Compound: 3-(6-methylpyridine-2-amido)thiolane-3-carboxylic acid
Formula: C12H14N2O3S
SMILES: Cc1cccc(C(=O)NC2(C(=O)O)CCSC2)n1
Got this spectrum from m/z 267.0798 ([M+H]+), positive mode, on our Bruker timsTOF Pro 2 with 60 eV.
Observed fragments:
over 30% at m/z 92.050 [C6H6N+].
5 to 30% at m/z 65.039, 85.011 [C4H5S+].
Collision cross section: 162.0
